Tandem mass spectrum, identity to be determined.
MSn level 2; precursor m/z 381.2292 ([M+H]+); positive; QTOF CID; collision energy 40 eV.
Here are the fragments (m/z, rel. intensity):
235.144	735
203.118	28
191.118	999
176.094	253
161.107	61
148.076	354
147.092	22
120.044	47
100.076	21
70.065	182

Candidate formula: C22H28N4O2
Annotated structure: c1cc(O)cc(N2CCN(CC(O)Cn3cnc4cc(C)c(C)cc43)CC2)c1
Which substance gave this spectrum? 3-{4-[3-(5,6-dimethyl-1H-1,3-benzodiazol-1-yl)-2-hydroxypropyl]piperazin-1-yl}phenol
